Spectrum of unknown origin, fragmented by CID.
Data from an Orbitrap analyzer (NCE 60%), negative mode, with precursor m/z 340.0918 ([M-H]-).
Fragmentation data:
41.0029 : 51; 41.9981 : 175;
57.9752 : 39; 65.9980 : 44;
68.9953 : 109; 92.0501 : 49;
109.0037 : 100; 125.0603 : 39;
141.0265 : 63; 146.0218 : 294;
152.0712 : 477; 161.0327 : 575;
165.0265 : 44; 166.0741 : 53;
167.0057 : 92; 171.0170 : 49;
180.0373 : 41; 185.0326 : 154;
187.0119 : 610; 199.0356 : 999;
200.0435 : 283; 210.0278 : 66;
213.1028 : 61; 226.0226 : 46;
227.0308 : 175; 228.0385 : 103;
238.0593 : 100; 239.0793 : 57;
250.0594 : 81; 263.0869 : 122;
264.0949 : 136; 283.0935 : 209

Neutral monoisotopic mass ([M-H]-): 340.0918 + 1.0073 = 341.0991 Da
Candidates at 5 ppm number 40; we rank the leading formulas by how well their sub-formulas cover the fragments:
C15H14F3N3O3 +1.0 ppm, 96%
C10H20N3O8P +0.8 ppm, 93%
C9H15F3N7O2P +4.1 ppm, 93%
C10H20FN5O3S2 -0.2 ppm, 80%
Unlike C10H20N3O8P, C15H14F3N3O3 can explain m/z 68.9953, namely as CF3-.
Chosen: C15H14F3N3O3. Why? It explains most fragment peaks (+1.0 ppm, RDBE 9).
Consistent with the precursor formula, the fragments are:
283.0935 C13H12F3N3O-, loss of C2HO2
264.0949 C13H12F2N3O-, loss of C2HFO2
161.0327 C6H4F3N2-, loss of C9H9NO3
152.0712 C8H10NO2-, loss of C7H3F3N2O
146.0218 C6H3F3N-, loss of C9H10N2O3
68.9953 CF3-, loss of C14H13N3O3
41.9981 CNO-, loss of C14H13F3N2O2; cyanate
Bond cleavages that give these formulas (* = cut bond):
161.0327 *Nc1ccc(C(F)(F)F)nc1
152.0712 *c1coc(C2CCOCC2)n1
146.0218 *c1ccc(C(F)(F)F)nc1
68.9953 *C(F)(F)F
So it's O=C(Nc1ccc(C(F)(F)F)nc1)c1coc(C2CCOCC2)n1, which fits C15H14F3N3O3.
